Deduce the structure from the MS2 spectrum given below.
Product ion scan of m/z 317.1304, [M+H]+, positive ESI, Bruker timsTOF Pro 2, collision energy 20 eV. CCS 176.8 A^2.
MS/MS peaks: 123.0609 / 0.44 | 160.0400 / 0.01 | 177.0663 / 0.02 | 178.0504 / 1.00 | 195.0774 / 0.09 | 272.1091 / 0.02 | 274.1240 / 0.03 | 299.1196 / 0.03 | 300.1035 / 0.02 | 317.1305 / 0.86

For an [M+H]+ ion, the uncharged species has mass 317.1304 - 1.0073 = 316.1231 Da.
10 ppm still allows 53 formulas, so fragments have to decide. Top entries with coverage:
C10H17FN8OS +0.4 ppm, 100%
C14H18F2N2O4 -1.1 ppm, 97%
C17H17FN2O3 +2.5 ppm, 100%
Candidate C17H17FN2O3 preferred (+2.5 ppm, RDBE 10); candidates such as C10H17FN8OS achieve the same coverage only with more heteroatom kinds.
Fragment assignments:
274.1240 C16H17FNO2+, loss of isocyanic acid (CHNO)
195.0774 C9H11N2O3+, loss of C8H7F
178.0504 C9H8NO3+, loss of C8H10FN
123.0609 C8H8F+, loss of C9H10N2O3
Pretty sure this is Cc1ccc(CNC(=O)c2coc3c2C(=O)NCCC3)cc1F - formula checks out as C17H17FN2O3.
Positional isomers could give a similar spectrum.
